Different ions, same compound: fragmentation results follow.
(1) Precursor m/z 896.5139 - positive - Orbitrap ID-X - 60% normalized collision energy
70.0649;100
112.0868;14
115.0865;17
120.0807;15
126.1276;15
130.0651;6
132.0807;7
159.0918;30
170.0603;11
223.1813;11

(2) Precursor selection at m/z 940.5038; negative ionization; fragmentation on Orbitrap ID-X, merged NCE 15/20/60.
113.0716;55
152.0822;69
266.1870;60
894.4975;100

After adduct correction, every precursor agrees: 895.5066 from 896.5139 as [M+H]+; 895.5056 from 940.5038 as [M+HCOO]-.
Q: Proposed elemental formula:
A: C47H65N11O7
Q: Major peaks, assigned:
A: from the [M+H]+ precursor, 170.0603 C11H8NO+, 159.0918 C10H11N2+, 132.0807 C9H10N+, 120.0807 C8H10N+, 70.0649 C4H8N+
Q: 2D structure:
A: CC(=O)NC(Cc1ccccc1)C(=O)NC1CCCNC(=O)C(CCCN=C(N)N)NC(=O)C(Cc2c[nH]c3ccccc23)NC(=O)C(CC2CCCCC2)NC(=O)C2CCCN2C1=O
Q: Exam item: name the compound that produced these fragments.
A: PMX-53
